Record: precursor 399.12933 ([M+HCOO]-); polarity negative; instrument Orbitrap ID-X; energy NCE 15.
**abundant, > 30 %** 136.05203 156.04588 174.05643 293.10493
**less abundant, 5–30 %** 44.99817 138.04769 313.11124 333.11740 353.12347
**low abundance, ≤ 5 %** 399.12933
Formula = C16H17F3N4O2
Smiles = O=C(NCc1nccn1CC(F)(F)F)NC1c2ccccc2CC1O
